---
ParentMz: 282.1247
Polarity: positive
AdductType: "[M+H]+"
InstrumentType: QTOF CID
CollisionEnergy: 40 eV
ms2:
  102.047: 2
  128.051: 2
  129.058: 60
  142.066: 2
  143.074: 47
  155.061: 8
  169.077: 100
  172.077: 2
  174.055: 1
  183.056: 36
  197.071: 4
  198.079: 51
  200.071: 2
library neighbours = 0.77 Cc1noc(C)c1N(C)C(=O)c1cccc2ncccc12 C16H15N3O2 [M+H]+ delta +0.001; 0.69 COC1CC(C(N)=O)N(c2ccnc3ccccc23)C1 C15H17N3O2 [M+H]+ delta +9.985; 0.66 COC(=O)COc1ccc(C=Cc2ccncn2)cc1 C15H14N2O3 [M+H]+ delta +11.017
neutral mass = 281.1164
candidate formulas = C9H15N9S (+1.1 ppm), C15H20ClNO2 (-3.0 ppm), C16H15N3O2 (+3.5 ppm), C11H21FNO4P (-6.4 ppm), C13H19N3O2S (-8.4 ppm); 21 CHNOPSFCl formulas within 10 ppm
formula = C16H15N3O2
fragments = 183.056 C11H7N2O+, 169.077 C11H9N2+, 129.058 C9H7N+
groups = amide; benzene ring; pyridine
smiles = Cc1noc(C)c1N(C)C(=O)c1ccc2ncccc2c1
